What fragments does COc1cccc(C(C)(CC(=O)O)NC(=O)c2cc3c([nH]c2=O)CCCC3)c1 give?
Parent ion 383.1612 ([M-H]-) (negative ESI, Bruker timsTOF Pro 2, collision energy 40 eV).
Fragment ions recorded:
intense, above 30% of base peak: [191.083 [C10H11N2O2-]]
moderate, 5-30%: [173.072 [C10H9N2O-]; 148.077 [C9H10NO-]]
faint, below 5%: [339.171 [C20H23N2O3-]; 323.139 [C19H19N2O3-]]
Ion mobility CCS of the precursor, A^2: 197.4
